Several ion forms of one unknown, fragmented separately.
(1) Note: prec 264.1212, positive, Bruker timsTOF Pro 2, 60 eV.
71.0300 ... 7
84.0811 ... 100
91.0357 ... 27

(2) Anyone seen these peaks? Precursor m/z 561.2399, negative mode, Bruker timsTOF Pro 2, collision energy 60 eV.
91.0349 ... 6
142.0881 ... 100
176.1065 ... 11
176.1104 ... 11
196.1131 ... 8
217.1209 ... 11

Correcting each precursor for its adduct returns 281.1245 from 264.1212 as [M+H-H2O]+, 281.1236 from 561.2399 as [2M-H]-.
Formula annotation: C12H18F3NO3
Key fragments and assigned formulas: from the [M+H-H2O]+ precursor, 91.0357 C4H5F2+, 84.0811 C5H10N+, 71.0300 C4H4F+
Please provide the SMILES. CC(CC(=O)N1CCCCC1CC(=O)O)C(F)(F)F
